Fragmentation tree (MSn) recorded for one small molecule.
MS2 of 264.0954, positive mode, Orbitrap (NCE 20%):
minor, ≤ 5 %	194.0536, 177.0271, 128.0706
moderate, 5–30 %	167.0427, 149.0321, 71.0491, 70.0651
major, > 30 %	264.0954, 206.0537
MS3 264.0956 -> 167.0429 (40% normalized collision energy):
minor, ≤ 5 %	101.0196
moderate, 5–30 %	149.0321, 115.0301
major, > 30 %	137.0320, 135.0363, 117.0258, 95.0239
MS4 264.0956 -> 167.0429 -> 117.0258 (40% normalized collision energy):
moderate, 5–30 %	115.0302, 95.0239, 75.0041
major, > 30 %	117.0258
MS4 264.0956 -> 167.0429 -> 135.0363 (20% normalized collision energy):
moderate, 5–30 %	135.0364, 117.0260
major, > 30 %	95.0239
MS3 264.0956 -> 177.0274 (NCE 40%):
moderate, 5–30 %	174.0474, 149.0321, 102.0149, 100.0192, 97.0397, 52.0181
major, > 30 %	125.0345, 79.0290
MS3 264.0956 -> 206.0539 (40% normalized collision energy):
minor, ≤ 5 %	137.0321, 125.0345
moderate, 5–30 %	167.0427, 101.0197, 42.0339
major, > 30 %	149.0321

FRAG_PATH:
C10H13F3N3O2+ -(C4H9NO)-> C6H4F3N2O+
C10H13F3N3O2+ -(C3H6O)-> C7H7F3N3O+
How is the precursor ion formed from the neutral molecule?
[M+H]+
Formula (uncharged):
C10H12F3N3O2
What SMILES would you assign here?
O=C(Cn1ccc(C(F)(F)F)n1)N1CC(CO)C1
